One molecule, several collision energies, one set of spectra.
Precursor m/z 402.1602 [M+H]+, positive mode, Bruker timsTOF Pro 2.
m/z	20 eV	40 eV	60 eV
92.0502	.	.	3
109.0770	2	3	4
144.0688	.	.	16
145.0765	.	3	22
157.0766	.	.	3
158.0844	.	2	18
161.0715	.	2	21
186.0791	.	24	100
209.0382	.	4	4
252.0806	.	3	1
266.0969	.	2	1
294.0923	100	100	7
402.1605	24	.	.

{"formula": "C19H23N5O3S", "name": "3-[5-(dimethylsulfamoyl)-1-methyl-1H-1,3-benzodiazol-2-yl]-N-(3-methylpyridin-2-yl)propanamide", "smiles": "Cn1c(CCC(=O)Nc2ncccc2C)nc2cc(S(=O)(=O)N(C)C)ccc21"}
